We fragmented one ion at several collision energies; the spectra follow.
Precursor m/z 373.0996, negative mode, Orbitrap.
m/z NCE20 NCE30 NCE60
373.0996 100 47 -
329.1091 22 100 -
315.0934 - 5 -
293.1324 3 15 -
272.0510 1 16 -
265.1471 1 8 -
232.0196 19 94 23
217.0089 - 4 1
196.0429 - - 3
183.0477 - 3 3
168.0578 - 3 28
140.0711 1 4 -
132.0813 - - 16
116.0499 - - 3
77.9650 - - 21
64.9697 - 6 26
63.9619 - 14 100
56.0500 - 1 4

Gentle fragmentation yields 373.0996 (C16H22ClN2O4S-) as the main ion, while stronger fragmentation makes 63.9619 (O2S-) the main ion.
Adduct	[M-H]-
Fragments	329.1091 C15H22ClN2O2S-, 293.1324 C15H21N2O2S-, 272.0510 C12H15ClNO2S-, 232.0196 C9H11ClNO2S-, 77.9650 NO2S-, 64.9697 HO2S-, 63.9619 O2S-
Formula	C16H23ClN2O4S
Smiles	CC(C)c1ccc(Cl)c(S(=O)(=O)NC2CCN(CC(=O)O)CC2)c1
